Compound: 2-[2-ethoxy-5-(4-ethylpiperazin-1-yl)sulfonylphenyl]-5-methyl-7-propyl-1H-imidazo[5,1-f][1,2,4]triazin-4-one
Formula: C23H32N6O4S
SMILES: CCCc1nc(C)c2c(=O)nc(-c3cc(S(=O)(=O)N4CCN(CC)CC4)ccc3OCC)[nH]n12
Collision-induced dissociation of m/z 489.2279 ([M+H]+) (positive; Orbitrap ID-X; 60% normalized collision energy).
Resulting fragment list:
Ion at 169.0971, int. 100
Ion at 72.0807, int. 22
Ion at 312.1582, int. 11
Ion at 58.0651, int. 8
Ion at 299.1140, int. 7
Ion at 70.0650, int. 6
Ion at 284.1268, int. 5
Ion at 113.1073, int. 5
Ion at 99.0916, int. 5
Ion at 98.0838, int. 3
Ion at 123.0917, int. 3
Ion at 344.1475, int. 3
Ion at 56.0495, int. 2
